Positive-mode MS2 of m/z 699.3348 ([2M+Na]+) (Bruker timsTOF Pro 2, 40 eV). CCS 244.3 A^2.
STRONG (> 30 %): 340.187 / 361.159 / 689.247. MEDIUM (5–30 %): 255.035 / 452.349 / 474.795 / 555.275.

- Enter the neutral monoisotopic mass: 338.1743
- Candidate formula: C19H22N4O2
